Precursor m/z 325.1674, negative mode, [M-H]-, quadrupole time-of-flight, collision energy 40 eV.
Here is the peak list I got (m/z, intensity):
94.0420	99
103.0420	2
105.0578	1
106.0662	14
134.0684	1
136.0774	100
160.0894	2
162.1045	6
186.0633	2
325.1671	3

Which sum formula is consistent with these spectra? C18H22N4O2. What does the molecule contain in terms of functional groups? amide, methoxy, aniline nitrogen, benzene ring, piperidine, pyrimidine. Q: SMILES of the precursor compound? COCc1cccc(NC(=O)C2CCN(c3ncccn3)CC2)c1.
